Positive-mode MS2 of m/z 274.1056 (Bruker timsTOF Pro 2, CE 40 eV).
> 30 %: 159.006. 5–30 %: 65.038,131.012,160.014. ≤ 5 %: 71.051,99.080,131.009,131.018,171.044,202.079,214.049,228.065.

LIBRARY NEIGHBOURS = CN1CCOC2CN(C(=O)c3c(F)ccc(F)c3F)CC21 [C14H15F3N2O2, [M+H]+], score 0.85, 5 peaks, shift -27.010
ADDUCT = [M+H-H2O]+
CANDIDATE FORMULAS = C10H17F4NO4 (-1.7 ppm), C13H16F3NO3 (+2.3 ppm), C11H21N3O2S2 (+4.7 ppm), C16H21NS2 (-9.1 ppm); 30 CHNOPSFCl formulas within 10 ppm
FORMULA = C13H16F3NO3
FRAGMENTS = 160.014 C7H3F3O+; 159.006 C7H2F3O+; 131.009 C6H2F3+; 99.080 C6H11O+; 65.038 C5H5+
NAME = 2,4,5-trifluoro-N-(4-hydroxy-1-methoxy-2-methylbutan-2-yl)benzamide
SMILES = COCC(C)(CCO)NC(=O)c1cc(F)c(F)cc1F
